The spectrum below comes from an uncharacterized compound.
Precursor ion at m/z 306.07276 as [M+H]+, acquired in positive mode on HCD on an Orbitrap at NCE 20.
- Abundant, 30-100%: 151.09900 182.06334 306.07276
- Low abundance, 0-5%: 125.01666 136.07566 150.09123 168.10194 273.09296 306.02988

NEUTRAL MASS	305.0657
PRECURSOR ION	C14H16N3OS2+
FORMULA	C14H15N3OS2
GROUPS	methoxy; thioether; pyridine; thiophene; imidazole
SMILES	COc1c(C)cnc(CSc2nc3sccc3[nH]2)c1C
